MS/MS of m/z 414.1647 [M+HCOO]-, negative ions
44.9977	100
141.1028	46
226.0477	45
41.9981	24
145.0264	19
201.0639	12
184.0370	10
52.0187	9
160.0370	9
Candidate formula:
C18H22F3N3O2
Interpreted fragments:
201.0639 C9H8F3N2-, 145.0264 C7H4F3-, 141.1028 C7H13N2O-, 52.0187 C3H2N-, 41.9981 CNO-
How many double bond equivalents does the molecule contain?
8
Can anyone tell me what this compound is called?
N-{5-oxo-1-[3-(trifluoromethyl)phenyl]pyrrolidin-3-yl}-3-(pyrrolidin-3-yl)propanamide
SMILES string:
O=C(CCC1CCNC1)NC1CC(=O)N(c2cccc(C(F)(F)F)c2)C1
Instrument:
Orbitrap ID-X
CE:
NCE 60%
